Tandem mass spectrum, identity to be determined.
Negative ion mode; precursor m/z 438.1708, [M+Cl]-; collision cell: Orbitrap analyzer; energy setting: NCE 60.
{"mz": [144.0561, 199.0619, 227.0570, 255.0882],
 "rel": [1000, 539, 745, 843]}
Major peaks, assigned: 255.0882 C13H11N4O2-; 199.0619 C10H7N4O-; 144.0561 C8H6N3-
State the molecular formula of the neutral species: C23H25N5O2
Deduced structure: Cc1cc(C)c(N2CC(C(=O)NCc3ccnc(-n4ccnc4)c3)CC2=O)c(C)c1
